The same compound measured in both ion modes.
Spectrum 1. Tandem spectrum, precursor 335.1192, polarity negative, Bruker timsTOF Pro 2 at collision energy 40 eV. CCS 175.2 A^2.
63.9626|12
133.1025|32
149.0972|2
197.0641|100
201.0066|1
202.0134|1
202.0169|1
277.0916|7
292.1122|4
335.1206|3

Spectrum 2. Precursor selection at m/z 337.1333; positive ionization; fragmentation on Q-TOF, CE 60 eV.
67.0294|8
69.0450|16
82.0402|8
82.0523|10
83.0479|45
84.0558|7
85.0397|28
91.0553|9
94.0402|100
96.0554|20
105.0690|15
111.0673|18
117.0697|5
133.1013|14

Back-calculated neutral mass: 336.1265 from 335.1192 as [M-H]-, 336.1260 from 337.1333 as [M+H]+.
FORMULA: C15H20N4O3S
FRAGMENTS: from the [M-H]- precursor, 292.1122 C14H18N3O2S-, 197.0641 C10H13O2S-, 133.1025 C10H13-, 63.9626 O2S-
SMILES: Cc1cc(C)c(C)c(S(=O)(=O)Nc2cnn(CC(N)=O)c2)c1C
